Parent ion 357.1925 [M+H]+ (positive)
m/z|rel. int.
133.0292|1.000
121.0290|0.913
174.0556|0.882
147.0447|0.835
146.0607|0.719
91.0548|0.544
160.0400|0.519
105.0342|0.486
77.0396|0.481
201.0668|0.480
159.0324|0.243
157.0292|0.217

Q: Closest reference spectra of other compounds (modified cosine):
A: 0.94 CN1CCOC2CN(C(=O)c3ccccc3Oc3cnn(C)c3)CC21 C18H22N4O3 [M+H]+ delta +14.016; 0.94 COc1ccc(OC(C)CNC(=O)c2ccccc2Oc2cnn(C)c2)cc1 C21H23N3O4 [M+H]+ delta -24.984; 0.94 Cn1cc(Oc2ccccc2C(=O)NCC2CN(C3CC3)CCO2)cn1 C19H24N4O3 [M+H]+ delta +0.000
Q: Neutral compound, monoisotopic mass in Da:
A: 356.1848
Q: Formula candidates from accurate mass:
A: C10H26FN8O3P (+0.8 ppm), C19H24N4O3 (+1.1 ppm), C11H25FN6O6 (+9.2 ppm), C15H28N6S2 (+9.9 ppm); 52 CHNOPSFCl formulas within 10 ppm
Q: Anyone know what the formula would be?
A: C19H24N4O3
Q: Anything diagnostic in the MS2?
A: 105.0342 = benzoyl; 77.0396 = phenyl
Q: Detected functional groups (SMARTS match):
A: amide, tertiary amine, benzene ring, piperazine, pyrazole
Q: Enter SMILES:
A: Cn1cc(Oc2ccccc2C(=O)N2CCN(C3CCOC3)CC2)cn1
Q: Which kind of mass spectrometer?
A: Bruker timsTOF Pro 2
Q: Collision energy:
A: 60 eV
Q: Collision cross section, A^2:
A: 180.2
